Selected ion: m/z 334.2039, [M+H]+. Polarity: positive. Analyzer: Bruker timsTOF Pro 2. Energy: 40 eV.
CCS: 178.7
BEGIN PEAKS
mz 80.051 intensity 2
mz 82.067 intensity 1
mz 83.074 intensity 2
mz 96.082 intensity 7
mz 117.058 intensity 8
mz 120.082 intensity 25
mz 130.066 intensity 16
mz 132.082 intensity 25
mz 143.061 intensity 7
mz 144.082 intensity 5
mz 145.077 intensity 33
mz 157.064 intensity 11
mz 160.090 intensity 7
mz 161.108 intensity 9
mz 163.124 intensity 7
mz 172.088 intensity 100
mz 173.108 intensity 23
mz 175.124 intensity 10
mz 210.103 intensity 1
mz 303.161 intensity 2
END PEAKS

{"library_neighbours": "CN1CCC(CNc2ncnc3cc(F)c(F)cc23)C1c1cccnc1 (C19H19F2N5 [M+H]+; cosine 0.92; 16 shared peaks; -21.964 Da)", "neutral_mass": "333.1953", "formula": "C20H23N5", "fragments": "175.124 C11H15N2+; 173.108 C11H13N2+; 172.088 C10H10N3+; 157.064 C9H7N3+; 145.077 C9H9N2+; 132.082 C9H10N+; 130.066 C9H8N+; 120.082 C8H10N+", "smiles": "Cc1cccc2c(NCC3CCN(C)C3c3cccnc3)ncnc12"}
